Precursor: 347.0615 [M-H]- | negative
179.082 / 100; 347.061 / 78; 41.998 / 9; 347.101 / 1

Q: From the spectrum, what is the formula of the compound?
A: C17H17ClN2O2S
Q: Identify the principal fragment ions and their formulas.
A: 41.998 CNO-
Q: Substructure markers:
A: 41.998 = cyanate
Q: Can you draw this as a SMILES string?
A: CC1(C)CC(=O)CC(=NNC(=O)c2sc3ccccc3c2Cl)C1
Q: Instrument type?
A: Orbitrap ID-X
Q: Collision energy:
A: 20% (normalized)
